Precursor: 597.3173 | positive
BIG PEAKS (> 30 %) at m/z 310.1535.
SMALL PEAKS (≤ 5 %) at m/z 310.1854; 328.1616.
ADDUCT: [2M+Na]+
FORMULA: C16H21N3O2
INSTRUMENT: Bruker timsTOF Pro 2
COLLISION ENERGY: 40 eV
CCS: 259.1
